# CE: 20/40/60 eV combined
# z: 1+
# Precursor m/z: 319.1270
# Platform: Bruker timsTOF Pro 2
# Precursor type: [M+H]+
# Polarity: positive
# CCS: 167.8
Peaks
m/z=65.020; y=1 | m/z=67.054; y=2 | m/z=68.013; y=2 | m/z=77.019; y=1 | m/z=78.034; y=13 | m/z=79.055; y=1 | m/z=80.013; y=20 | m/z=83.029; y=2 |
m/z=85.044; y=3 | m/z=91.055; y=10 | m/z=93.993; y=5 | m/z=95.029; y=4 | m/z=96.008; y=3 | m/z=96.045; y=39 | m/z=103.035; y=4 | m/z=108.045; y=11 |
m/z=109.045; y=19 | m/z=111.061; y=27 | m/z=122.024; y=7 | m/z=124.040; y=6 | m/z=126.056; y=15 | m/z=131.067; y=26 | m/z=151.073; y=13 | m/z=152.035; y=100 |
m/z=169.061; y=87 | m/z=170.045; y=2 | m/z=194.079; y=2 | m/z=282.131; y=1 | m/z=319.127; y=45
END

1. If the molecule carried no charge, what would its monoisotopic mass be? 318.1191
2. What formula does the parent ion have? C14H18F3N2O3+
3. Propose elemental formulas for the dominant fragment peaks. 169.061 C7H9N2O3+; 152.035 C7H6NO3+; 131.067 C7H9F2+; 126.056 C6H8NO2+; 111.061 C7H8F+; 109.045 C7H6F+; 96.045 C5H6NO+; 80.013 C4H2NO+
4. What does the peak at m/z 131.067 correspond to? C7H9F2+
5. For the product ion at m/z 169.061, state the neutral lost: C7H9F3
6. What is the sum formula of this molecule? C14H17F3N2O3
7. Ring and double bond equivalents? 6
8. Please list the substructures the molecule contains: amide, trifluoromethyl
9. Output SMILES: C1CCC(NC(=O)c2noc3c2COCC3)CC1C(F)(F)F
